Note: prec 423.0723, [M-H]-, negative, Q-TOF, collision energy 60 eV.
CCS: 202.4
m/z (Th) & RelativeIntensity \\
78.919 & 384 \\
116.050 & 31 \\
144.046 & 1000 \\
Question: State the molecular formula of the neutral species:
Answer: C22H21BrN2O2
Question: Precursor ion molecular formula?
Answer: C22H20BrN2O2-
Question: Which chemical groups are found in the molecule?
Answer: amide; benzene ring; pyridine; aryl bromide
Question: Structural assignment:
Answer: O=C(NC(Cc1cccc(Br)c1)CC1CC1)c1cc2ccccc2c(=O)[nH]1
Question: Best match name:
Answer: N-[1-(3-bromophenyl)-3-cyclopropylpropan-2-yl]-1-oxo-1,2-dihydroisoquinoline-3-carboxamide
